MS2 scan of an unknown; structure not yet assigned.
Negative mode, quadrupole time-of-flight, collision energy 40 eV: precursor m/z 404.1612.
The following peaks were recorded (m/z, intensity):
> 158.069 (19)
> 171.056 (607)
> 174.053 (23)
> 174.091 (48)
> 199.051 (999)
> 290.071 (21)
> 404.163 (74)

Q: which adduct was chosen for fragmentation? [M-H]-
Molecular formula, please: C23H23N3O4
Canonical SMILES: O=C(CCc1nc2ccccc2c(=O)[nH]1)N1CCCC1c1ccc2c(c1)OCCO2
